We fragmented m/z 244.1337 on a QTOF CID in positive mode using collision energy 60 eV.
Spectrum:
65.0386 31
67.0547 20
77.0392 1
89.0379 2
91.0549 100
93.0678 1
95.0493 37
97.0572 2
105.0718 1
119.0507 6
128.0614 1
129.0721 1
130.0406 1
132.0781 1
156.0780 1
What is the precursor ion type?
[M+H]+
MolecularFormula:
C15H17NO2
Substructure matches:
amide, benzene ring, furan
Structure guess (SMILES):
o1cccc1C(C)N(C)C(=O)c1ccc(C)cc1
